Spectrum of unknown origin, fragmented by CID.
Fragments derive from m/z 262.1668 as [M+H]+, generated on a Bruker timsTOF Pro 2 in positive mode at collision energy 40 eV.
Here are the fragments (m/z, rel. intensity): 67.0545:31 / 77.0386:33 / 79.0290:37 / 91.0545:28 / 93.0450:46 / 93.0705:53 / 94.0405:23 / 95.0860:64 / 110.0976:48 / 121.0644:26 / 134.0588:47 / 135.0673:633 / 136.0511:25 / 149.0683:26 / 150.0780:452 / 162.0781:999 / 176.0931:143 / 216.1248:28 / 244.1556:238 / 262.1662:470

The [M+H]+ assignment implies a neutral mass of 262.1668 - 1.0073 = 261.1595 Da.
Searched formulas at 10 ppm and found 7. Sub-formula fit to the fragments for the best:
C13H19N5O +2.2 ppm, 99%
C10H20FN5O2 -2.2 ppm, 16%
C11H24N3O2P -4.2 ppm, 85%
C12H24ClN3O -4.8 ppm, 47%
C12H23NO5 +7.3 ppm, 91%
Scoring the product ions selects C13H19N5O (mass error +2.2 ppm, RDBE 7).
With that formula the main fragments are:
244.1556 C13H18N5+, loss of water (H2O)
176.0931 C8H10N5+, loss of C5H10O
162.0781 C7H8N5+, loss of C6H12O
150.0780 C6H8N5+, loss of C7H12O
135.0673 C6H7N4+, loss of C7H13NO
Cleavage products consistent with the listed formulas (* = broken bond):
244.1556 *C1CCCCC1CNc1ccc2nnc(C)n2n1
176.0931 *C(*)CNc1ccc2nnc(C)n2n1
162.0781 *CNc1ccc2nnc(C)n2n1
150.0780 *Nc1ccc2nnc(C)n2n1
ID: c1cc(NCC2CCCCC2O)nn2c(C)nnc12  FORMULA: C13H19N5O
